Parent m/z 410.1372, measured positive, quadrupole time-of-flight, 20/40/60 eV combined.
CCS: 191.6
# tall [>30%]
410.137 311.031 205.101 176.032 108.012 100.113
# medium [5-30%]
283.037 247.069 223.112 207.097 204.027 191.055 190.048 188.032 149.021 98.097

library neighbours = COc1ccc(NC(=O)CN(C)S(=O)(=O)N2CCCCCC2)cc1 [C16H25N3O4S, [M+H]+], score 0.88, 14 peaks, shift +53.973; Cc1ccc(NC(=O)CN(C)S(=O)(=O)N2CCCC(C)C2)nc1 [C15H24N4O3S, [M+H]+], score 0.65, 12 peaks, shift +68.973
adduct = [M+H]+
formula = C16H22F3N3O4S
groups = amide; sulfonamide; benzene ring; piperidine; trifluoromethyl
smiles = CC1CCN(S(=O)(=O)N(C)CC(=O)Nc2ccc(OC(F)(F)F)cc2)CC1
